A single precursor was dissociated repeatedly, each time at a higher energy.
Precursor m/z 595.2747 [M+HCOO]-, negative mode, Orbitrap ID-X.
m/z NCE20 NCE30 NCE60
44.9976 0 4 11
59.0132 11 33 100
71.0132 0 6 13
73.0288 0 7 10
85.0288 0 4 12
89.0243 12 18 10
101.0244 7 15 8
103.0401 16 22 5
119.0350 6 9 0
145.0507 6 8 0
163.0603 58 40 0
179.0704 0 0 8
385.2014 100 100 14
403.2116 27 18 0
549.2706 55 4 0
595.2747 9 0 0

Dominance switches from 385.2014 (C23H29O5-) to 59.0132 (C2H3O2-) across the collision energy range.
Question: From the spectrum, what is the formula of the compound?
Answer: C29H42O10
Question: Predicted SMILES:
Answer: O1C(C)C(O)C(O)C(O)C1OC1CCC2(C=O)C3CCC4(C)C(C5=CC(=O)OC5)CCC4(O)C3CCC2(O)C1
Question: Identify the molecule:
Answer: Convallatoxin
Question: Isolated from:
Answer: Convallaria majalis, Antiaris toxicaria, Streblus asper, Convallaria keiskei
